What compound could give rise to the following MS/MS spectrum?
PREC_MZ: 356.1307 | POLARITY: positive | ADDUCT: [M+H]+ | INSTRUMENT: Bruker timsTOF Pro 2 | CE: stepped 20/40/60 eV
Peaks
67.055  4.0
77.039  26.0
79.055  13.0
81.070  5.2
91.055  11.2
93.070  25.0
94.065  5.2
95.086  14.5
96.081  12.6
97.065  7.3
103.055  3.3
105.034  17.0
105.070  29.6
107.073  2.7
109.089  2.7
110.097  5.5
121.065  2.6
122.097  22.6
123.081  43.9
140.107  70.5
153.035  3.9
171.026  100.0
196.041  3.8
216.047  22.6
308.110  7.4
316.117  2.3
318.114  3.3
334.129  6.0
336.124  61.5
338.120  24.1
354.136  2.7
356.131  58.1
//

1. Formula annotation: C17H19F2NO5
2. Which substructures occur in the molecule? amide, alcohol, benzene ring
3. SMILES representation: O=C(Cc1ccc2c(c1)OC(F)(F)O2)NC1CC(O)C12CCOCC2
